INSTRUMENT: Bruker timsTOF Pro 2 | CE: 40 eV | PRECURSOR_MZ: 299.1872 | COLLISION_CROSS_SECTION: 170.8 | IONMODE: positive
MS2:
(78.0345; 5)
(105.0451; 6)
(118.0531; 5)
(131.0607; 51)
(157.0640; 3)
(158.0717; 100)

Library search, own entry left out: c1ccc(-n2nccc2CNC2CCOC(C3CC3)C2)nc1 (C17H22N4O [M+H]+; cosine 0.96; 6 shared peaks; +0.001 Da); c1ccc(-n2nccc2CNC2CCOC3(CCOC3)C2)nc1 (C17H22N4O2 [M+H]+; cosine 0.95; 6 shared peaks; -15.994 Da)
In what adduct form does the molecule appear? [M+H]+
Based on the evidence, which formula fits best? C17H22N4O
Identified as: N-{[1-(pyridin-2-yl)-1H-pyrazol-5-yl]methyl}-5-oxaspiro[3.5]nonan-8-amine
Give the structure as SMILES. c1ccnc(-n2nccc2CNC2CCOC3(CCC3)C2)c1
